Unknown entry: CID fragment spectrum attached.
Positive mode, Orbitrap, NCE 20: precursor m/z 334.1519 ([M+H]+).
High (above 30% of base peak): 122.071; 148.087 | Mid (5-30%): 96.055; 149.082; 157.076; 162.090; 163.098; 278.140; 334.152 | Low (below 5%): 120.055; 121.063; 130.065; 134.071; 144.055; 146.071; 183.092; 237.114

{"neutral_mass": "333.1450", "precursor_ion": "C16H16N9+", "fragments": "149.082 C7H9N4+, 148.087 C8H10N3+, 122.071 C6H8N3+", "formula": "C16H15N9", "rdbe": "14", "groups": "aniline nitrogen, benzene ring, piperazine, pyrimidine", "smiles": "c1cnc(N2CCN(c3nn4nnnc4c4ccccc34)CC2)nc1", "name": "2-(4-{[1,2,3,4]TETRAZOLO[5,1-A]PHTHALAZIN-6-YL}PIPERAZIN-1-YL)PYRIMIDINE"}
